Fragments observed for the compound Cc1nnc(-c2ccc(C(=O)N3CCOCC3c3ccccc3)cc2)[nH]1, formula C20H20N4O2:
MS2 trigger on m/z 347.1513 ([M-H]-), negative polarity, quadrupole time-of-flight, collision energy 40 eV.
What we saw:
strong (>30%): 157.065 [C11H9O-] 347.152 [C20H19N4O2-]
medium (5-30%): 158.074 [C9H8N3-] 171.081 197.083 [C11H9N4-] 213.078 [C11H9N4O-] 227.094 [C12H11N4O-]
weak (<5%): 185.058 186.068 [C10H8N3O-]
Collision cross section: 194.7
